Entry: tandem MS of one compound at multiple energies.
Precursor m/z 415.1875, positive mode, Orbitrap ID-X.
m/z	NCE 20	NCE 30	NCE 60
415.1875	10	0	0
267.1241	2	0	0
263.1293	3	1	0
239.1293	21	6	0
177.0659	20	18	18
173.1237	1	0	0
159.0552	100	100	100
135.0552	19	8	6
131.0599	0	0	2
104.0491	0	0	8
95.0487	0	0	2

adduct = [M+H]+
formula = C23H22N6O2
smiles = Cc1cc(NC(=O)c2nn(C)c3ccccc23)ccc1NC(=O)c1cnn2c1CCC2
